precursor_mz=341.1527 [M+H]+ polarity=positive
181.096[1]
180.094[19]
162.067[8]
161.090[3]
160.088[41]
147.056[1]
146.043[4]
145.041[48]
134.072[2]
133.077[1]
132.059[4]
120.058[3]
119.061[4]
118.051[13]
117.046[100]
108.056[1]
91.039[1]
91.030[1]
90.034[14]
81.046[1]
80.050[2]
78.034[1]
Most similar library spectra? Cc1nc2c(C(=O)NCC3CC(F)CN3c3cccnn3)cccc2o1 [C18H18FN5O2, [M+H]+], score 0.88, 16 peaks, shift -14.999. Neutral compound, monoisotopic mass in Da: 340.1448. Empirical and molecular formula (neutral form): C17H17FN6O. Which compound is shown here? N-{[(2S,4S)-4-fluoro-1-(pyridazin-3-yl)pyrrolidin-2-yl]methyl}imidazo[1,2-a]pyridine-6-carboxamide. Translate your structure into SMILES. O=C(NCC1CC(F)CN1c1cccnn1)c1ccc2nccn2c1. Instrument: Bruker timsTOF Pro 2. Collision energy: 60 eV. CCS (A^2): 181.0.
